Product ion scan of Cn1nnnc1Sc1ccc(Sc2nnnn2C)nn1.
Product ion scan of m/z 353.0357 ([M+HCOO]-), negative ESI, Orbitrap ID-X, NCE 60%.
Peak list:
ProductMz | rel. int.
42.0093 | 131
44.9977 | 999
115.0078 | 125
